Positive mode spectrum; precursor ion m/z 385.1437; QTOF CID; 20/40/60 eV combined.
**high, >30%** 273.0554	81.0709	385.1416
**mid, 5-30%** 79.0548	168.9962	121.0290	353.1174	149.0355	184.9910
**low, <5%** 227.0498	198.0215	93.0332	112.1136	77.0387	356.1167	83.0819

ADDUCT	[M+H]+
CANDIDATE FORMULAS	C17H24N2O6S (+2.4 ppm), C16H26ClFO7 (+3.4 ppm), C26H21FS (+4.2 ppm); 126 CHNOPSFCl formulas within 10 ppm
FORMULA	C17H24N2O6S
FRAGMENTS	273.0554 C10H13N2O5S+; 168.9962 C7H5O3S+; 121.0290 C7H5O2+; 81.0709 C6H9+; 79.0548 C6H7+
DIAGNOSTIC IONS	77.0387 = phenyl
GROUPS	carboxylic acid; amide; methoxy; sulfonamide; benzene ring
SMILES	c1(S(=O)(=O)NCC(=O)N(C)C2CCC(OC)CC2)ccc(C(=O)O)cc1
